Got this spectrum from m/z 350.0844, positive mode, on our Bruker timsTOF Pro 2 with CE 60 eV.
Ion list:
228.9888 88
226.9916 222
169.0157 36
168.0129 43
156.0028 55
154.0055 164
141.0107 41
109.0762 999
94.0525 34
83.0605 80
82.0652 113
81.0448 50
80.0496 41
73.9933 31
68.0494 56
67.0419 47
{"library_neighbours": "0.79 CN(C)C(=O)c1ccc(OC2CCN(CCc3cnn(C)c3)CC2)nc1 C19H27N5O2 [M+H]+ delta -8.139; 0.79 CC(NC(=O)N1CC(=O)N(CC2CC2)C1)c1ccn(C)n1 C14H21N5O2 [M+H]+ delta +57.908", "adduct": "[M+H]+", "formula": "C15H16ClN5OS", "smiles": "COc1ccc(Cl)cc1-c1nnc(SCCc2ccnn2C)[nH]1"}
